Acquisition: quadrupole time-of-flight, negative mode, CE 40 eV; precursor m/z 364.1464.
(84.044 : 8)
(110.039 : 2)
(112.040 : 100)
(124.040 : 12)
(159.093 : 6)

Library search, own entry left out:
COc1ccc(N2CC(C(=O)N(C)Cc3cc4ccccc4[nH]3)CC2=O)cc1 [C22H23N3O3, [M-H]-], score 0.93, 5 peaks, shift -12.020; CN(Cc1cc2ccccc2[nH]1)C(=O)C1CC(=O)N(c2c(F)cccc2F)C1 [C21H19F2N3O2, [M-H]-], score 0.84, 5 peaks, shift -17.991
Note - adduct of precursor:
[M-H]-
Candidate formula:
C21H20FN3O2
Which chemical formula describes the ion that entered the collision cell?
C21H19FN3O2-
Fragment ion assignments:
124.040 C6H6NO2-; 112.040 C5H6NO2-; 84.044 C4H6NO-
Structure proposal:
CN(Cc1cc2ccccc2[nH]1)C(=O)C1CC(=O)N(c2ccc(F)cc2)C1
